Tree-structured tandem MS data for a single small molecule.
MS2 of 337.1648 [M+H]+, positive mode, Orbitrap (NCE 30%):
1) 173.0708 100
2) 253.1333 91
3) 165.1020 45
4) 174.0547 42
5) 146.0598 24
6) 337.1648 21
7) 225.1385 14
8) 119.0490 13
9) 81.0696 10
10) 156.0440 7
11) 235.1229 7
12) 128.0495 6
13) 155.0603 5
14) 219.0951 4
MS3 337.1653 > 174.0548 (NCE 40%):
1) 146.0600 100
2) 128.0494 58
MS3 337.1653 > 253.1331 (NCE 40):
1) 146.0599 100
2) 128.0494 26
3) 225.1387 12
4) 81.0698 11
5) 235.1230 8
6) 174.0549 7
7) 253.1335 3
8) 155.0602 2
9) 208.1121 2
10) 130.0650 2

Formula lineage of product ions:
C19H21N4O2+ -(C3H4N2O)-> C16H17N2O+
What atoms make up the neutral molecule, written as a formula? C19H20N4O2. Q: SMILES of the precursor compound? C1CCCC(NC(=O)c2ccc3ccccc3n2)(c2nc(C)no2)C1.
